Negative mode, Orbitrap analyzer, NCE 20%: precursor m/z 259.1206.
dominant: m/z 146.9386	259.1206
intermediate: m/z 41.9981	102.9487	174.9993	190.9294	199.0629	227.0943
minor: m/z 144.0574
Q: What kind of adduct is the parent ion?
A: [M-H]-
Q: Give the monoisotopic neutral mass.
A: 260.1273
Q: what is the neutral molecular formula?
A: C13H16N4O2
Q: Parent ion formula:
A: C13H15N4O2-
Q: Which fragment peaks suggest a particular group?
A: 41.9981 = cyanate
Q: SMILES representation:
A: c1nccn1-c1cc(CNC(=O)C(C)OC)ccn1
